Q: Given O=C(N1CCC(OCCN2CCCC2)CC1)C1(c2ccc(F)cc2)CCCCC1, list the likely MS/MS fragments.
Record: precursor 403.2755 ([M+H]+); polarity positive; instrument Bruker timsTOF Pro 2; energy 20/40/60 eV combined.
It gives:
ProductMz: 403.2765, 199.1813, 177.1082, 135.0608, 116.1073, 109.0452, 98.0966, 84.0809, 81.0700
Intensity: 100, 3, 51, 4, 4, 100, 12, 2, 4
assignment: C24H36FN2O2+, C11H23N2O+, C12H14F+, C9H8F+, C6H14NO+, C7H6F+, C6H12N+, C5H10N+, C6H9+
